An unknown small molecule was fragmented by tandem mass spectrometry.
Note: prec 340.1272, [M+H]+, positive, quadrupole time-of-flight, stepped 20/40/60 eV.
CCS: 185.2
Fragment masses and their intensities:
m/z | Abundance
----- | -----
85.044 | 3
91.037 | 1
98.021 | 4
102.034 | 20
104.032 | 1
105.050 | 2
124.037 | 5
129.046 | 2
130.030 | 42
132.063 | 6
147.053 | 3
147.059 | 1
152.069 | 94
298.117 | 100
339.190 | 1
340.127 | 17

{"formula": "C16H16F3N3O2", "name": "N-[1-acetyl-6-(trifluoromethyl)piperidin-3-yl]-3-cyanobenzamide", "smiles": "CC(=O)N1CC(NC(=O)c2cccc(C#N)c2)CCC1C(F)(F)F"}
